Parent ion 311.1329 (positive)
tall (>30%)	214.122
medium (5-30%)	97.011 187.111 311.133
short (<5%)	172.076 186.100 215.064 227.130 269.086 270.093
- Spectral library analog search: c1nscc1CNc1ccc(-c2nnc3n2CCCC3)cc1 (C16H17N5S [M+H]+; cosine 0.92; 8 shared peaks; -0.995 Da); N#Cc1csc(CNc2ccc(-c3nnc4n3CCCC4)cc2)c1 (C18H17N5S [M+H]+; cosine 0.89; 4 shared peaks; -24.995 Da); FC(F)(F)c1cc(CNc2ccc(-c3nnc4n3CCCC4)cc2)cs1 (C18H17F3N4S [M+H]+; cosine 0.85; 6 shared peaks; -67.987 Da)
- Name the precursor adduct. [M+H]+
- What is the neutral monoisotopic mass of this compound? 310.1252
- Top-ranked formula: C17H18N4S
- The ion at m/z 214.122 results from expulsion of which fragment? C5H5S
- Structure, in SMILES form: c1cc(CNc2ccc(-c3nnc4n3CCCC4)cc2)cs1
- Instrument: Bruker timsTOF Pro 2
- Which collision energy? 40 eV
- Collision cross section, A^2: 181.5
